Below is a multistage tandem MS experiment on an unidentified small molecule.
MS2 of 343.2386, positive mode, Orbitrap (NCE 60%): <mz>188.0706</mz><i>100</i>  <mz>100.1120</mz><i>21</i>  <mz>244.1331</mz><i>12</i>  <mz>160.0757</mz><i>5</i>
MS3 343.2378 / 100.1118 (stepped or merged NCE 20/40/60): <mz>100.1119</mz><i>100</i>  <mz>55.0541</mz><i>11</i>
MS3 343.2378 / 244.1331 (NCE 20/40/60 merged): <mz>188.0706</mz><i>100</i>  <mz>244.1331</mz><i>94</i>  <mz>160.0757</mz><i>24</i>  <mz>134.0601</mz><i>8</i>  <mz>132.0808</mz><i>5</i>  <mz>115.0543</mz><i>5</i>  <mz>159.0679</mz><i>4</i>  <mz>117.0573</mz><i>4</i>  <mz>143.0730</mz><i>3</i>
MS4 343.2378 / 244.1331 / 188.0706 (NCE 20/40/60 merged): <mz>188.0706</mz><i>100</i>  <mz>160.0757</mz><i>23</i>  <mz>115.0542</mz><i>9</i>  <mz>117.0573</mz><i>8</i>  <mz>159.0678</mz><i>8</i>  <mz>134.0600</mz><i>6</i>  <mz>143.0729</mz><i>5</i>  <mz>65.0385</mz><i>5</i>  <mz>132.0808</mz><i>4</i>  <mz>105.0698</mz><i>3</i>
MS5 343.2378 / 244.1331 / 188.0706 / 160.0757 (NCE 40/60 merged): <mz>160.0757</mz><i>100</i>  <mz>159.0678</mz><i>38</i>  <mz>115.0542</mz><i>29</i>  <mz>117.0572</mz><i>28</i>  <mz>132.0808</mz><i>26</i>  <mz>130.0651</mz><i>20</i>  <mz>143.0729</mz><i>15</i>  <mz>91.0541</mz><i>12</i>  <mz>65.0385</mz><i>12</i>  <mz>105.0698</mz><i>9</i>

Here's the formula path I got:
C21H31N2O2+, minus C15H17NO2 gives C6H14N+
C21H31N2O2+, minus C6H13N gives C15H18NO2+, minus C4H8 gives C11H10NO2+, minus CO gives C10H10NO+
ADDUCT: [M+H]+
FORMULA: C21H30N2O2
SMILES: Cc1[nH]c2ccc(OCC(C)C)cc2c(=O)c1CN1CCC(C)CC1
